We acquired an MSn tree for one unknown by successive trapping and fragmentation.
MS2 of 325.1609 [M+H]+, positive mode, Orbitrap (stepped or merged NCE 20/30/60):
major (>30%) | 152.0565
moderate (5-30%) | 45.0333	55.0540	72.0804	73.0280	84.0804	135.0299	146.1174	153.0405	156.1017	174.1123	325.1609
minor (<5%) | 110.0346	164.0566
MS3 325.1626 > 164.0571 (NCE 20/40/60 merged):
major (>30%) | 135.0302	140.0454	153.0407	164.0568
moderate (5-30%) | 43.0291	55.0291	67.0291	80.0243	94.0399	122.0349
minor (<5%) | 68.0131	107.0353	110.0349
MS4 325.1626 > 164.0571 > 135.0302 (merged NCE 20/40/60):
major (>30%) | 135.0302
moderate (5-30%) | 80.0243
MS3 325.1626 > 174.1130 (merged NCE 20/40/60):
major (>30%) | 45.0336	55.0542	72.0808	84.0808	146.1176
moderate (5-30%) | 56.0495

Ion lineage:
C13H21N6O4+ -(C7H15NO3)-> C6H6N5O+ -(CH3N)-> C5H3N4O+
C13H21N6O4+ -(C5H5N5O)-> C8H16NO3+
FORMULA: C13H20N6O4
SMILES: CC(C)C(N)C(=O)OCCOCn1cnc2c(=O)nc(N)[nH]c21
NAME: Valacyclovir
